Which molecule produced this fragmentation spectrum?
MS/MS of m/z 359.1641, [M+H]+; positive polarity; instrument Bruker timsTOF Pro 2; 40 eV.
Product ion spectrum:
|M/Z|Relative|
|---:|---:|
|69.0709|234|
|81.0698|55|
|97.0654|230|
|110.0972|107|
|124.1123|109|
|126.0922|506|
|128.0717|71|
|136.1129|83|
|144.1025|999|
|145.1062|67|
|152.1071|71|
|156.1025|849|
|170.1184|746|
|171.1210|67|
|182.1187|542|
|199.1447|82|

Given [M+H]+, one obtains M = 359.1641 - 1.0073 = 358.1568 Da.
Elemental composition C16H26N2O5S (+1.6 ppm, RDBE 5), picked from 75 formulas within 10 ppm.
Top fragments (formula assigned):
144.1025 C7H14NO2+, loss of C9H13NO3S
136.1129 C9H14N+, loss of C7H13NO5S
126.0922 C7H12NO+, loss of C9H15NO4S
124.1123 C8H14N+, loss of C8H13NO5S
110.0972 C7H12N+, loss of C9H15NO5S
97.0654 C6H9O+, loss of C10H18N2O4S
69.0709 C5H9+, loss of C11H18N2O5S
Output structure CCC1C(C(=O)O)CCN1S(=O)(=O)C1CN(C(=O)C2CCCC2)C1, formula C16H26N2O5S.
